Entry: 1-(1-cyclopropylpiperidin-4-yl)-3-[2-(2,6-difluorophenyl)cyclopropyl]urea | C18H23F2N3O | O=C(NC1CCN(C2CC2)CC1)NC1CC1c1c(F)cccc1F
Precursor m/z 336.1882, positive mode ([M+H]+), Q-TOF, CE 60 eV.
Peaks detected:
dominant [above 30% of base peak]: 96.081 [C6H10N+] 124.112 [C8H14N+] 127.036 [C7H5F2+] 133.045 [C9H6F+]. intermediate [5-30%]: 70.066 [C4H8N+] 82.065 [C5H8N+] 84.081 [C5H10N+] 122.097 [C8H12N+] 135.048 [C8H6FN+] 153.051 [C9H7F2+] 167.118 [C9H15N2O+] 170.079 [C9H10F2N+].
CCS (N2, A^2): 178.4
